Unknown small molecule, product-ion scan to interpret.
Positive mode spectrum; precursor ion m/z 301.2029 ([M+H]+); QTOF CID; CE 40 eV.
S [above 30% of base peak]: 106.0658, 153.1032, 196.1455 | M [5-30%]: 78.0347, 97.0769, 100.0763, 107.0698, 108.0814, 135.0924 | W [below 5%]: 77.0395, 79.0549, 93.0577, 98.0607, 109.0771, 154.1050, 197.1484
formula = C17H24N4O
smiles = Cc1cc(C)n(CC2CN(C(C)c3cccnc3)CCO2)n1
name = 2-[(3,5-dimethyl-1H-pyrazol-1-yl)methyl]-4-[1-(pyridin-3-yl)ethyl]morpholine
